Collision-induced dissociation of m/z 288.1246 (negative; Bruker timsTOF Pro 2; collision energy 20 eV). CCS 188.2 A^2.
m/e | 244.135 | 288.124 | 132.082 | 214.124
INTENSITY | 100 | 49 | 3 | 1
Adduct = [M-H]-
Formula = C16H19NO4
Neutral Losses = CO2 (carbon dioxide) to 244.135
Smiles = O=C(O)c1cccc2c1CCN(C(=O)C1CCOCC1)C2
Name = 2-(oxane-4-carbonyl)-1,2,3,4-tetrahydroisoquinoline-5-carboxylic acid
